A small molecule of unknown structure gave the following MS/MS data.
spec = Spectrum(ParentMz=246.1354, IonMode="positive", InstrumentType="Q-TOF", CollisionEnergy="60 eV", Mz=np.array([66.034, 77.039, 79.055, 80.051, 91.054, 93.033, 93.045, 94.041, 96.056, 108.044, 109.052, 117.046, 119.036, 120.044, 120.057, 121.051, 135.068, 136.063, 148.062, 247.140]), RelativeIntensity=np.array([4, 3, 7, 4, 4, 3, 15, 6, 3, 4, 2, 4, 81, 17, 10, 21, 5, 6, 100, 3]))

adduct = [M+H]+
formula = C12H15N5O
groups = aniline nitrogen, pyrrolidine, pyrazole, pyrimidine
smiles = c1nc(N2CCC3(CCOC3)C2)c2cn[nH]c2n1
